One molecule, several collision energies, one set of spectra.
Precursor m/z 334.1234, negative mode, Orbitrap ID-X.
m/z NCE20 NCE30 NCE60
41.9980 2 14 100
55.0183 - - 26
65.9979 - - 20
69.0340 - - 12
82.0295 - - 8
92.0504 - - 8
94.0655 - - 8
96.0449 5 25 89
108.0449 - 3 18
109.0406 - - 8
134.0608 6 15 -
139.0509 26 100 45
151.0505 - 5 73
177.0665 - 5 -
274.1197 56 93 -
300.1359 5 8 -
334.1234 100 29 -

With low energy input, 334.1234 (C16H20N3O3S-) is the prominent product ion; with high energy input, 41.9980 (CNO-) is.
adduct	[M-H]-
formula	C16H21N3O3S
smiles	o1nc(C)c(C(=O)NCC(c2ccoc2)N2CCSCC2)c1C
